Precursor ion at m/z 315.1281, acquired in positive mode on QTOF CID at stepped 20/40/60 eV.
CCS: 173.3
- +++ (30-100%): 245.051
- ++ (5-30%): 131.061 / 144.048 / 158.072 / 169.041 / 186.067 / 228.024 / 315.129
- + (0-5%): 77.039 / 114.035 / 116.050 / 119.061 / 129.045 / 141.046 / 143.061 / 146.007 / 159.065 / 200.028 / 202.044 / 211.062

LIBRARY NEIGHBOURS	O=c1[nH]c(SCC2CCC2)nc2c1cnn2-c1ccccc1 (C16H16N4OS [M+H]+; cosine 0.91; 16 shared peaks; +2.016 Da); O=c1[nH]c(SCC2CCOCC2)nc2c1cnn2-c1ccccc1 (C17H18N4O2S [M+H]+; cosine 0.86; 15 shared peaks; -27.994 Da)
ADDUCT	[M+H]+
FORMULA	C16H18N4OS
FRAGMENTS	245.051 C11H9N4OS+; 228.024 C11H6N3OS+
GROUPS	thioether; benzene ring; pyrazole; pyrimidine
SMILES	CC(Sc1nc2c(cnn2-c2ccccc2)c(=O)[nH]1)C(C)C
